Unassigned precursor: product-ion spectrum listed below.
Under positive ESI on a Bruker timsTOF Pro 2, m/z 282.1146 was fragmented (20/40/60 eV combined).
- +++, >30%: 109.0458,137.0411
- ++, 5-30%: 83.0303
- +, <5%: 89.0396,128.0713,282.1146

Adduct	[M+H]+
Neutral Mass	281.1063
Formula	C14H16FNO4
Rdbe	7
Smiles	C1C(CC(=O)O)OCCN1C(=O)c1cc(F)ccc1C
Name	2-[4-(5-fluoro-2-methylbenzoyl)morpholin-2-yl]acetic acid
